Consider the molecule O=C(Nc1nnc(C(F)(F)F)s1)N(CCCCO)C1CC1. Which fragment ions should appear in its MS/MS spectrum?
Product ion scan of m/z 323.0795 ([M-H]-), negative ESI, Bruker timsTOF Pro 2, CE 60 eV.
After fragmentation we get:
# s above 30% of base peak
109.0025; 112.9688; 168.0777
# m 5-30%
68.0005; 81.0462 [C4H5N2-]; 84.0459 [C4H6NO-]; 95.0269; 98.0610 [C5H8NO-]; 100.0777 [C5H10NO-]; 138.9691; 166.9761; 167.9836 [C3HF3N3S-]; 168.0841; 194.0911; 196.1079
# w below 5%
150.0691
Collision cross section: 167.6
